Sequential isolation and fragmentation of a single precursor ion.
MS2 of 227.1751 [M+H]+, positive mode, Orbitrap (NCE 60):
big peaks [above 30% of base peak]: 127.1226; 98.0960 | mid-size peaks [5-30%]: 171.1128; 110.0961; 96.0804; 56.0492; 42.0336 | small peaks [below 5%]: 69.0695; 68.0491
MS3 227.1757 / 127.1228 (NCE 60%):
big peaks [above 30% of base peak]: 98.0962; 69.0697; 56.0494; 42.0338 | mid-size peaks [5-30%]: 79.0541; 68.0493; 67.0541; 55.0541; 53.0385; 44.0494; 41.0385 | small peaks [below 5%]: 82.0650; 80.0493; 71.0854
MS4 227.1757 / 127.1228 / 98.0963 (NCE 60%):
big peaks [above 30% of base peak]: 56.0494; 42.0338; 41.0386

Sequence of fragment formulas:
C12H23N2O2+, minus C5H8O2 gives C7H15N2+, minus CH3N gives C6H12N+
1. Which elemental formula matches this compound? C12H22N2O2
2. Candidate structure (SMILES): CC(C)(C)OC(=O)N1CC2(CCNCC2)C1
